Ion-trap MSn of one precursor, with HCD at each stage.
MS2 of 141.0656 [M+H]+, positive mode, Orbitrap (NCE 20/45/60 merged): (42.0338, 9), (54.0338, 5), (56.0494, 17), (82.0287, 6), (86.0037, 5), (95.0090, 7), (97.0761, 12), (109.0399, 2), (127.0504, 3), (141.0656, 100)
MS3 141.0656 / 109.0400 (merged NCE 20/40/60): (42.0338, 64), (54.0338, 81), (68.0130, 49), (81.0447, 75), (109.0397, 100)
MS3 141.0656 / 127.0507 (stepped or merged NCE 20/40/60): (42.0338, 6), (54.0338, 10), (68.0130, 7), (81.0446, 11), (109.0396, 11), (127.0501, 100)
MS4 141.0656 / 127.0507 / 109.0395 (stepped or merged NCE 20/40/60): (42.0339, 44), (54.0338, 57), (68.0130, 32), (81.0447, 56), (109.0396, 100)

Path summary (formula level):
C6H9N2O2+, minus CH4O gives C5H5N2O+
C6H9N2O2+, minus CH2 gives C5H7N2O2+, minus H2O gives C5H5N2O+
Question: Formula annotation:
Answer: C6H8N2O2
Question: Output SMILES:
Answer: Cc1ncn(C)c1C(=O)O
